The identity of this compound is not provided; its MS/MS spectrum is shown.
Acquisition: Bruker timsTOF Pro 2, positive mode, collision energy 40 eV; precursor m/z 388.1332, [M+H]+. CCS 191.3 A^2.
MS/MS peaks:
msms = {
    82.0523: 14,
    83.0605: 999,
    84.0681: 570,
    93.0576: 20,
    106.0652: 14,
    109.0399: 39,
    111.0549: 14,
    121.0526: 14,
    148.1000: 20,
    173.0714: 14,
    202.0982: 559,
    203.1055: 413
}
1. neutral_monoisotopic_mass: 387.1253
2. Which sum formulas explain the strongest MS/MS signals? 202.0982 C11H12N3O+; 109.0399 C5H5N2O+; 84.0681 C4H8N2+; 83.0605 C4H7N2+
3. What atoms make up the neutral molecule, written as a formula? C19H21N3O4S
4. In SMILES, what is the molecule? COc1ccc(S(=O)(=O)Nc2c(C)n(C)n(-c3ccccc3)c2=O)cc1C
5. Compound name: N-(1,5-dimethyl-3-oxo-2-phenyl-2,3-dihydro-1H-pyrazol-4-yl)-4-methoxy-3-methylbenzene-1-sulfonamide
